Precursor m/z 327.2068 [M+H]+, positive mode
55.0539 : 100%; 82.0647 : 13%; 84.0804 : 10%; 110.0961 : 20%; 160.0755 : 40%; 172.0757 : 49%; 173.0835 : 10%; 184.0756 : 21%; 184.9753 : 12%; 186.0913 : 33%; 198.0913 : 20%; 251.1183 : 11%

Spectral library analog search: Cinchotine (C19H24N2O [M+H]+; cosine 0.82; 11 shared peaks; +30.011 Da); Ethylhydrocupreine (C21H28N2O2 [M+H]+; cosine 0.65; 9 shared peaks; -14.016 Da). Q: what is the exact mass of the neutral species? 326.1994. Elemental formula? C20H26N2O2. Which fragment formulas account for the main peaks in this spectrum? 186.0913 C12H12NO+; 184.0756 C12H10NO+; 172.0757 C11H10NO+; 160.0755 C10H10NO+; 55.0539 C4H7+. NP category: Alkaloids; Tryptophan alkaloids. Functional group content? alcohol, methoxy, tertiary amine, benzene ring, pyridine, piperidine. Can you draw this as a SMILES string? C1CN2CC(CC)C1CC2C(O)c1ccnc2ccc(OC)cc12. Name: Hydroquinine. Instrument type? Orbitrap ID-X. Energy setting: NCE 60%.
